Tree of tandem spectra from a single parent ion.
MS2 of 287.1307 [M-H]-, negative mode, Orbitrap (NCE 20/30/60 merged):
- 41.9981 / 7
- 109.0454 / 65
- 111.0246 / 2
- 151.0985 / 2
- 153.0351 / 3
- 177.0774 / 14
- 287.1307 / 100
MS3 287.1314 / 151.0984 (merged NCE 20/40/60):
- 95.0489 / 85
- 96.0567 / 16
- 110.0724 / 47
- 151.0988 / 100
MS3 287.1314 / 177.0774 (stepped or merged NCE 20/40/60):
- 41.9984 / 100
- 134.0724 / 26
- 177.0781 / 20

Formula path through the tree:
C15H16FN4O-, minus C8H5FO gives C7H11N4-
C15H16FN4O-, minus C7H7F gives C8H9N4O-
What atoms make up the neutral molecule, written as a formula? C15H17FN4O
Structure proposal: C1C(NC(=O)Cc2ccc(F)cc2)CCc2nc(C)nn21
